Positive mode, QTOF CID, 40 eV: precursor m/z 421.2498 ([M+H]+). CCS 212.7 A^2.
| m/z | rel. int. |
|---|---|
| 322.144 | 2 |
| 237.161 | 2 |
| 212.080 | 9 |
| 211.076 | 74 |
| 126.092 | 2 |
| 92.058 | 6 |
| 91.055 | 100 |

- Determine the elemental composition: C26H32N2O3
- What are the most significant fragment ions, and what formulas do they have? 211.076 C14H11O2+, 91.055 C7H7+
- List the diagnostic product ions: 91.055 = benzyl/tropylium
- In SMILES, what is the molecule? c1cc(C(=O)N2CCC(C(=O)N3CCCCCC3)CC2)ccc1OCc1ccccc1
